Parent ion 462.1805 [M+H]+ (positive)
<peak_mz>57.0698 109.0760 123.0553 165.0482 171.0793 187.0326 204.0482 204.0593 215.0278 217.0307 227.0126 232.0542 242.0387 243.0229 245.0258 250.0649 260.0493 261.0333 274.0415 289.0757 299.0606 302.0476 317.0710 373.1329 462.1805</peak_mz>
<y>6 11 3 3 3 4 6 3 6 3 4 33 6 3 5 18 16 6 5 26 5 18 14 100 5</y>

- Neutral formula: C21H27N5O5S
- Interpreted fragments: 373.1329 C18H21N4O3S+, 317.0710 C14H13N4O3S+, 232.0542 C11H10N3OS+, 109.0760 C6H9N2+, 57.0698 C4H9+
- Anyone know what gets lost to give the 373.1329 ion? C3H7NO2
- What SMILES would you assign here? Cc1n[nH]c(C)c1Cc1sc2c(c1C(=O)N1CC(O)CO1)c(=O)n(C)c(=O)n2CC(C)C
- So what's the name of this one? AR-C155858
- MS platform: Orbitrap ID-X, MSn scans merged into one pseudo-MS2
- Collision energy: NCE 15/20/40/60 merged
